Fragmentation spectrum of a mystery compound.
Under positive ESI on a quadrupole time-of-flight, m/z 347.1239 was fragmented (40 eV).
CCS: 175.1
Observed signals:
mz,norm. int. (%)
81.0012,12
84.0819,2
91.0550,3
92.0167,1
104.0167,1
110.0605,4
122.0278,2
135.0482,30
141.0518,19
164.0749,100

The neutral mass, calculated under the [M+H]+ assumption, is 347.1239 - 1.0073 = 346.1166 Da.
Candidates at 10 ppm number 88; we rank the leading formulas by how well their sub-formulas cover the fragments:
C13H14F4N6O +0.3 ppm, 100%
C15H20F2N2O3S +1.0 ppm, 100%
C10H18N8O4S -1.6 ppm, 100%
C16H13F3N6 +3.6 ppm, 100%
Explained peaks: C15H20F2N2O3S ties C16H13F3N6. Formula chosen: C15H20F2N2O3S (+1.0 ppm, RDBE 6).
MS2 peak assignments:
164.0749 C6H14NO2S+, loss of C9H7F2NO
141.0518 C8H7F2+, loss of C7H14N2O3S
135.0482 C5H11O2S+, loss of C10H10F2N2O
110.0605 C6H8NO+, loss of C9H13F2NO2S
81.0012 CH5O2S+, loss of C14H16F2N2O
These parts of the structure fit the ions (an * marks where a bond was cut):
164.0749 *N1CCS(=O)(=O)CC(C)C1
141.0518 *Cc1ccc(C(F)F)cc1
Assigned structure CC1CN(C(=O)NCc2ccc(C(F)F)cc2)CCS(=O)(=O)C1; molecular formula C15H20F2N2O3S.
